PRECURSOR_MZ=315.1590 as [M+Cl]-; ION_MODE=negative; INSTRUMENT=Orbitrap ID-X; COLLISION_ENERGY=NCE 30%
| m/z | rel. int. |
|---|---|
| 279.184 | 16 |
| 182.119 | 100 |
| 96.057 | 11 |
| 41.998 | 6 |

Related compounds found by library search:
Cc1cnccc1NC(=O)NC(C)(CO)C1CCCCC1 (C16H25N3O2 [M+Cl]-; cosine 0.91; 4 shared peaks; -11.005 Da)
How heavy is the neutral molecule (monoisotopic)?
280.1899
Possible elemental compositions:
C14H24N4O2 (-1.2 ppm), C9H25ClN8 (+1.9 ppm), C13H28O6 (+3.6 ppm)
Top-ranked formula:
C14H24N4O2
Formula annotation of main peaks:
279.184 C14H23N4O2-, 182.119 C10H16NO2-, 96.057 C4H6N3-
Parent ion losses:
ClH (hydrogen chloride) to 279.184
Functional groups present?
alcohol; urea; pyrazole
Compound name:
1-(2-cyclohexyl-1-hydroxypropan-2-yl)-3-(1-methyl-1H-pyrazol-5-yl)urea
Elucidated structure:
Cn1nccc1NC(=O)NC(C)(CO)C1CCCCC1
